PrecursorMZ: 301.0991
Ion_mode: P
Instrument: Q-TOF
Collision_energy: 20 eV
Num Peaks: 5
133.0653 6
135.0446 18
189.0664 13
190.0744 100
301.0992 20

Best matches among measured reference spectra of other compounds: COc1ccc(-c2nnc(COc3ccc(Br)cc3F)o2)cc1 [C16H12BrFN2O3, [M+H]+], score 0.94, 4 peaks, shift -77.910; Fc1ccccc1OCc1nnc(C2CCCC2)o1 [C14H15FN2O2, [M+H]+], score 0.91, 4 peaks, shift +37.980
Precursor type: [M+H]+
Give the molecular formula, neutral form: C16H13FN2O3
Rings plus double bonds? 11
Substructure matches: methoxy; benzene ring; aryl fluoride
So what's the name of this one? 2-[(2-fluorophenoxy)methyl]-5-(4-methoxyphenyl)-1,3,4-oxadiazole
Resolved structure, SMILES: COc1ccc(-c2nnc(COc3ccccc3F)o2)cc1
